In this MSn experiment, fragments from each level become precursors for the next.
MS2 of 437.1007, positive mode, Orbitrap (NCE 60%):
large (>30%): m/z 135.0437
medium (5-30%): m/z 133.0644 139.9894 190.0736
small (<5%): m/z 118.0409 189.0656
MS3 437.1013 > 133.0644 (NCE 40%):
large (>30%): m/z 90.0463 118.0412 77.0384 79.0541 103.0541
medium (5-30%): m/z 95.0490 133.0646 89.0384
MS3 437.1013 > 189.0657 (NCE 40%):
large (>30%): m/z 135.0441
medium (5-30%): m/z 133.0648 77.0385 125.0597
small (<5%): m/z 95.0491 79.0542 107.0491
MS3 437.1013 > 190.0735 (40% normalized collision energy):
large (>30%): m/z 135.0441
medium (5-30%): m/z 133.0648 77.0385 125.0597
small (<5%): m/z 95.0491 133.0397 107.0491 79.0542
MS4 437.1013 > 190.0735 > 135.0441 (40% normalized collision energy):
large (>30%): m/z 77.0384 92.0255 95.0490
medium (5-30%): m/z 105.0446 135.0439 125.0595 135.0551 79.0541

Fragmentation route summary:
C22H18ClN4O4+ -(C12H9ClN2O2)-> C10H9N2O2+
1. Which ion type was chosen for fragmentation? [M+H]+
2. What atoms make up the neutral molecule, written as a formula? C22H17ClN4O4
3. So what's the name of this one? 2-CHLORO-N-(4-{[5-(4-METHOXYPHENYL)-1,3,4-OXADIAZOL-2-YL]METHOXY}PHENYL)PYRIDINE-3-CARBOXAMIDE
4. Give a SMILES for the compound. O(C)c1ccc(-c2nnc(COc3ccc(NC(=O)c4cccnc4Cl)cc3)o2)cc1
